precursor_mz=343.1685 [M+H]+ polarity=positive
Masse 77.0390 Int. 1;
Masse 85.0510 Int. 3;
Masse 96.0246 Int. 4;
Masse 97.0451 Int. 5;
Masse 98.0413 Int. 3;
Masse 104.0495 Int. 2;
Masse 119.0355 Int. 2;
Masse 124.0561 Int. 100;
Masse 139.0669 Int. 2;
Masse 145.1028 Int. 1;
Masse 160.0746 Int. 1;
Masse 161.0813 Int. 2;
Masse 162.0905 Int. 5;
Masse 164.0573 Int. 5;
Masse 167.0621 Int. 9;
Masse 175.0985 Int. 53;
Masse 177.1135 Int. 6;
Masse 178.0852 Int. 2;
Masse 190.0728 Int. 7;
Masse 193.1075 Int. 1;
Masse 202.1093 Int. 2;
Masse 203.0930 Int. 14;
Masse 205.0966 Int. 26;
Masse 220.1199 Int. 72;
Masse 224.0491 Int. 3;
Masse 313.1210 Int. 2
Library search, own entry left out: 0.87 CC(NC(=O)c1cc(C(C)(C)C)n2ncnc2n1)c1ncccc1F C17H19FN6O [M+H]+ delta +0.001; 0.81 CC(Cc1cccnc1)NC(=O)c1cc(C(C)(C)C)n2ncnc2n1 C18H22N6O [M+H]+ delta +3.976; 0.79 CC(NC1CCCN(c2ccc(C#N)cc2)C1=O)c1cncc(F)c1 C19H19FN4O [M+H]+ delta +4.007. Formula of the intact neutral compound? C17H19FN6O. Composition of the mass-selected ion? C17H20FN6O+. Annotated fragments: 220.1199 C10H14N5O+, 205.0966 C9H11N5O+, 203.0930 C10H11N4O+, 167.0621 C8H8FN2O+, 124.0561 C7H7FN+. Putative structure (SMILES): CC(NC(=O)c1cc(C(C)(C)C)n2ncnc2n1)c1cncc(F)c1. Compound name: 7-tert-butyl-N-[1-(5-fluoropyridin-3-yl)ethyl]-[1,2,4]triazolo[1,5-a]pyrimidine-5-carboxamide. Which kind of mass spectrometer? Bruker timsTOF Pro 2. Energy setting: 40 eV. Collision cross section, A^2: 193.8.
